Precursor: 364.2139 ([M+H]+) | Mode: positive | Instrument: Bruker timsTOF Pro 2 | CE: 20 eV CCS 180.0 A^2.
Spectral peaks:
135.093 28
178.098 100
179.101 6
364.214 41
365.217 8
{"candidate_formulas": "C15H30ClF4N3 (+0.5 ppm), C21H25N5O (+2.0 ppm), C20H29NO5 (+5.6 ppm), C21H30FNOS (+9.4 ppm), C13H26FN7O4 (+9.9 ppm); 31 CHNOPSFCl formulas within 10 ppm", "formula": "C21H25N5O", "precursor_ion": "C21H26N5O+", "name": "N-[cyclopropyl(1-methyl-1H-imidazol-2-yl)methyl]-1H,2H,3H,4H,5H-[1,4]diazepino[1,2-a]indole-2-carboxamide", "smiles": "c1ccc2c(c1)cc1n2CCCN(C(=O)NC(c2nccn2C)C2CC2)C1"}
